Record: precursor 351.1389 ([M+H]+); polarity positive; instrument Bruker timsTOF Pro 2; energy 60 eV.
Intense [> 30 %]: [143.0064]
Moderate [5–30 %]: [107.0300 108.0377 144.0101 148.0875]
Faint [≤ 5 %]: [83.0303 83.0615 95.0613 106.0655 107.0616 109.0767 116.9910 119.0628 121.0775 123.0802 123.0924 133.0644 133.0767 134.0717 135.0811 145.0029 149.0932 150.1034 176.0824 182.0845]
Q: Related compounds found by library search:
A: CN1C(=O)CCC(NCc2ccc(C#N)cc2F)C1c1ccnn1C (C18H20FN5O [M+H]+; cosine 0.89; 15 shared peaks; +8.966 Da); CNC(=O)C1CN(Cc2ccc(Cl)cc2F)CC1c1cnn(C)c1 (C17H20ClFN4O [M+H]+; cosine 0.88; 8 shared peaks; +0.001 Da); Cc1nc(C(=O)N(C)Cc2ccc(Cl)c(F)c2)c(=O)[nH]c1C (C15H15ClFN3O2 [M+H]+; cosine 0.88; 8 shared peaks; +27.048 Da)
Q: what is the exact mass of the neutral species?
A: 350.1310
Q: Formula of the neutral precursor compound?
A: C17H20ClFN4O
Q: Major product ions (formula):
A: 148.0875 C8H10N3+, 143.0064 C7H5ClF+, 108.0377 C7H5F+, 107.0300 C7H4F+
Q: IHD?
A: 9
Q: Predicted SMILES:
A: CN1C(=O)CCC(NCc2cc(Cl)ccc2F)C1c1ccnn1C
